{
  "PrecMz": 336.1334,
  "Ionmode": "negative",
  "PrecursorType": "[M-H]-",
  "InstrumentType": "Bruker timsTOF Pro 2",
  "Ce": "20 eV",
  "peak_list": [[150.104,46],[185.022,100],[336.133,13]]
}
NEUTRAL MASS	337.1402
CANDIDATE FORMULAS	C17H18F3N3O (+1.4 ppm), C14H27NO4S2 (+7.5 ppm), C17H24ClN3S (+8.1 ppm), C7H22ClF2N9S (+9.3 ppm); 49 CHNOPSFCl formulas within 10 ppm
FORMULA	C17H18F3N3O
FRAGMENTS	185.022 C9H4F3O-; 150.104 C8H12N3-
SMILES	O=C(Cc1ccc(C(F)(F)F)cc1)N1CCCC(c2ccn[nH]2)C1
